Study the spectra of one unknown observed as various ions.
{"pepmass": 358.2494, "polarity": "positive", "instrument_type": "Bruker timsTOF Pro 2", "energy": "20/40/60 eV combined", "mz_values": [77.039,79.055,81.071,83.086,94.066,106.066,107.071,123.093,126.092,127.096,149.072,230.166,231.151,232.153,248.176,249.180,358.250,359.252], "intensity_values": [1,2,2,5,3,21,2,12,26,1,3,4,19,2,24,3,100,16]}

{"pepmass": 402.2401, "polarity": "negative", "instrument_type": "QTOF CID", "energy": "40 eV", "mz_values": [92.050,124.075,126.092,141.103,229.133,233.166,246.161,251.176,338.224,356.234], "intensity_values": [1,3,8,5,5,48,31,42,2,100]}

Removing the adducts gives 357.2421 from 358.2494 as [M+H]+; 357.2419 from 402.2401 as [M+HCOO]-.
- From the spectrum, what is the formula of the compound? C21H31N3O2
- Major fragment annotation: from the [M+HCOO]- precursor, 356.234 C21H30N3O2-; 251.176 C14H23N2O2-; 246.161 C14H20N3O-; 233.166 C14H21N2O-; 126.092 C7H12NO-
- Annotated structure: Cc1cnccc1CNC(=O)C1CCC(NC(=O)CC2CCCC2)CC1
